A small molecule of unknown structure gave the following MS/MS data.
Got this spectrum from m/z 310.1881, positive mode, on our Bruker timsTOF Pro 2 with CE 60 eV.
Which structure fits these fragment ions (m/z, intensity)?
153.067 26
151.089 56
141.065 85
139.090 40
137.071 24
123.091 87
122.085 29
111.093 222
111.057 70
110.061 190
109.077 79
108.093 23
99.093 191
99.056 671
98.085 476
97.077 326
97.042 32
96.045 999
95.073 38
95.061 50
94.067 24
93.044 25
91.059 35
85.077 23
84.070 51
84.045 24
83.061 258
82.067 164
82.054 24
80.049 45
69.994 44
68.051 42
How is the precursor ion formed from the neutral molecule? [M+H]+
Write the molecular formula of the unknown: C14H23N5O3
What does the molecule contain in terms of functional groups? amide, tertiary amine, urea, piperazine
Proposed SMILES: c1c(C)noc1CN1CCN(CCC(=O)NC(=O)NC)CC1
